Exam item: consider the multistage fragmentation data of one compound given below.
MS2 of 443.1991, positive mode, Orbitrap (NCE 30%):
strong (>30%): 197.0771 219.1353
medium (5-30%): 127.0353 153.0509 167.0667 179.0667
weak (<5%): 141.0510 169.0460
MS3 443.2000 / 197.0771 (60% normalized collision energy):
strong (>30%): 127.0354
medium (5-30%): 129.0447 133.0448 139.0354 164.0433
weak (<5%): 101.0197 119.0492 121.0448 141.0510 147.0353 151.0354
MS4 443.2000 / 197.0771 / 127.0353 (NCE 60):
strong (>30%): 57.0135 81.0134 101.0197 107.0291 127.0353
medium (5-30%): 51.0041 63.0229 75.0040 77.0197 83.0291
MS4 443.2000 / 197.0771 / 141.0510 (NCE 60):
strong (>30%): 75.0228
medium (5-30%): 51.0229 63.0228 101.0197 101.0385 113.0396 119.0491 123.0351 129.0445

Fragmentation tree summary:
C22H25F2N6O2+, minus C11H14N6O gives C11H11F2O+, minus C4H6O gives C7H5F2+
C22H25F2N6O2+, minus C11H14N6O gives C11H11F2O+, minus C3H4O gives C8H7F2+
{"adduct": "[M+H]+", "formula": "C22H24F2N6O2", "smiles": "O1CCC(C(=O)N2CCN(c3nccn4cnnc34)C(C)C2)(c2ccc(F)cc2F)CC1"}
